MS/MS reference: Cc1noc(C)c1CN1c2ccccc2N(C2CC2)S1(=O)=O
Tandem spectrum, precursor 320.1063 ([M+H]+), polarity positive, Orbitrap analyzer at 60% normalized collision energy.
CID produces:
* 42.034,286 [C2H4N+]
* 43.018,284
* 53.038,224
* 68.049,908 [C4H6N+]
* 82.065,518 [C5H8N+]
* 92.049,113 [C6H6N+]
* 110.060,241 [C6H8NO+]
* 116.049,265 [C8H6N+]
* 119.060,999
* 130.065,424 [C9H8N+]
* 131.060,161
* 132.068,116
* 145.076,191 [C9H9N2+]
* 156.068,268
* 157.076,182 [C10H9N2+]
* 159.055,145
* 169.076,401 [C11H9N2+]
* 171.092,124 [C11H11N2+]
* 182.084,142
* 195.092,407
